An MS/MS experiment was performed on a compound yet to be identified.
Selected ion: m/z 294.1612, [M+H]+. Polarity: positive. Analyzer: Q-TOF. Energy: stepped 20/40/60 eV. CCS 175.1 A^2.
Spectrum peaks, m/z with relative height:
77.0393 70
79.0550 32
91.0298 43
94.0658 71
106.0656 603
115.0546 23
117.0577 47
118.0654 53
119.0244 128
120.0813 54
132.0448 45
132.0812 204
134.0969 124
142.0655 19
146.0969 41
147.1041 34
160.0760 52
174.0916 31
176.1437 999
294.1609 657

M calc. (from [M+H]+): 294.1612 - 1.0073 = 293.1539 Da
How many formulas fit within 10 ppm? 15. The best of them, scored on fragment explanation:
C15H20FN3O2 -0.1 ppm, 93%
C18H19N3O +3.8 ppm, 93%
C15H23N3OS -7.7 ppm, 93%
Tie-break: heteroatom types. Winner C18H19N3O (+3.8 ppm, RDBE 11); runner-up C15H20FN3O2 needs more element kinds.
Can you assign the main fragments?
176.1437 C12H18N+, loss of C6H2N2O
132.0448 C8H6NO+, loss of C10H14N2
119.0244 C6H3N2O+, loss of C12H17N
117.0577 C8H7N+, loss of C10H13N2O
106.0656 C7H8N+, loss of C11H12N2O
91.0298 C5H3N2+, loss of C13H17NO
77.0393 C6H5+, loss of C12H15N3O; phenyl
Possible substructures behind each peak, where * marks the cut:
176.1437 *N1CC(CC)(CC)c2ccccc21
119.0244 *C(=O)c1cc(C#N)c[nH]1
91.0298 *c1cc(C#N)c[nH]1
77.0393 *c1ccccc1*
Candidate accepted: CCC1(CC)CN(C(=O)c2cc(C#N)c[nH]2)c2ccccc21, C18H19N3O.
